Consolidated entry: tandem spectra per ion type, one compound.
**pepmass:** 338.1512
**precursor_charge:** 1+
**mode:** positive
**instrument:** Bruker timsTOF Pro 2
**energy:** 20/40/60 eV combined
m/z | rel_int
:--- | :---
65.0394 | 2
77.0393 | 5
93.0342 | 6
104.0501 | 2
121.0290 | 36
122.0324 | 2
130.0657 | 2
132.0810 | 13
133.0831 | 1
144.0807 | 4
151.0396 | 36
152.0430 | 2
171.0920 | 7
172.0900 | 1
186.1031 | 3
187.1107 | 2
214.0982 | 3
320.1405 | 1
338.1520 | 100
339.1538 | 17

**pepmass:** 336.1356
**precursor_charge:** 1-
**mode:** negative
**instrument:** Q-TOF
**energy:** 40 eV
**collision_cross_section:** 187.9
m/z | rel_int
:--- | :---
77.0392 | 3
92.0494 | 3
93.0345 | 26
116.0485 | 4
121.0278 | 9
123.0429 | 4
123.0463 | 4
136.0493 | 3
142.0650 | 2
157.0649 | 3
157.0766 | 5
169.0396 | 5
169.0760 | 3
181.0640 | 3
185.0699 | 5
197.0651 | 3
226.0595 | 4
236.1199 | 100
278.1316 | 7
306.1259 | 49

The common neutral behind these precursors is 337.1439 from 338.1512 as [M+H]+; 337.1429 from 336.1356 as [M-H]-.
Formula	C19H19N3O3
Fragments	from the [M+H]+ precursor, 171.0920 C11H11N2+, 151.0396 C8H7O3+, 121.0290 C7H5O2+, 93.0342 C6H5O+, 77.0393 C6H5+
Smiles	CCc1c(NC(=O)c2occ3c2CCOC3)cnn1-c1ccccc1
